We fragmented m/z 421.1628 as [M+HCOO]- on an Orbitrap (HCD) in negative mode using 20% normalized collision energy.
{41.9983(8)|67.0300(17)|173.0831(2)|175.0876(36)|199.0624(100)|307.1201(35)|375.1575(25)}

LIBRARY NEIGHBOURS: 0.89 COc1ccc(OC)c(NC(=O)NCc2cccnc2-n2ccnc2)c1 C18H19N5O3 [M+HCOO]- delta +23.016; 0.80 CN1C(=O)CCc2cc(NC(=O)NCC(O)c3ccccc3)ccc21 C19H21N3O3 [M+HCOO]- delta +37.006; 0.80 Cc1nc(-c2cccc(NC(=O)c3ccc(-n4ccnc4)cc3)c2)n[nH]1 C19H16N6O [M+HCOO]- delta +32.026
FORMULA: C20H20N6O2
PRECURSOR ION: C21H21N6O4-
FRAGMENTS: 375.1575 C20H19N6O2-; 307.1201 C17H15N4O2-; 199.0624 C10H7N4O-; 175.0876 C10H11N2O-; 67.0300 C3H3N2-
NEUTRAL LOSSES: CH2O2 (formic acid from the adduct) to 375.1575
DIAGNOSTIC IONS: 41.9983 = cyanate
RDBE: 14
SMILES: C1(NC(=O)c2cccc(NC(=O)NCc3cccnc3-n3ccnc3)c2)CC1
